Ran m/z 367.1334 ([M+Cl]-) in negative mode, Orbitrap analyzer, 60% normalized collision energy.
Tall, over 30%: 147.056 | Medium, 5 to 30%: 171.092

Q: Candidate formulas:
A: C9H25FN6O4S (-0.6 ppm), C20H20N4O (+0.9 ppm), C12H24N6O3S (+2.8 ppm), C8H23F2N8O2P (-2.9 ppm), C10H21FN10S (-4.6 ppm); 23 CHNOPSFCl formulas within 5 ppm
Q: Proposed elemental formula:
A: C20H20N4O
Q: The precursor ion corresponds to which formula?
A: C20H20ClN4O-
Q: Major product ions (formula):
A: 171.092 C11H11N2-; 147.056 C8H7N2O-
Q: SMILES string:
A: c1(N2CCC(c3nc4ccccc4[nH]3)CC2)nc2cc(C)ccc2o1
